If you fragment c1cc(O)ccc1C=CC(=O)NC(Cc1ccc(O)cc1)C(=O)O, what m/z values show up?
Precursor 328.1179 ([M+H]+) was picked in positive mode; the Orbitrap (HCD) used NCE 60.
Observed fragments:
65.0384	23
91.0540	547
119.0489	999
147.0439	499
162.0550	22
